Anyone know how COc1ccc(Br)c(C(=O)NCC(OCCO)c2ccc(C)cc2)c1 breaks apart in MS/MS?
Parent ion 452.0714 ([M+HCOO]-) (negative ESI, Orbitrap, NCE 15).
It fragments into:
```text
1) 44.9978 100
2) 227.9662 7 C8H7BrNO2-
3) 406.0660 38 C19H21BrNO4-
```
